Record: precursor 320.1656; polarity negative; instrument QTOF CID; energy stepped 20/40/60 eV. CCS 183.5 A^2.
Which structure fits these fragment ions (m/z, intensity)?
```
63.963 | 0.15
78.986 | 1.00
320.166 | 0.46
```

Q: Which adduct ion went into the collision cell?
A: [M-H]-
Q: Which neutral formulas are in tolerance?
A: C12H25FN5O2P (-0.4 ppm), C13H27N3O4S (+2.0 ppm), C17H19N7 (+8.4 ppm); 25 CHNOPSFCl formulas within 10 ppm
Q: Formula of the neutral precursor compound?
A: C13H27N3O4S
Q: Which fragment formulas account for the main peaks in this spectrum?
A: 78.986 CH3O2S-, 63.963 O2S-
Q: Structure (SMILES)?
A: CC(C)(C)C(O)CN1CCN(C(=O)CNS(C)(=O)=O)CC1
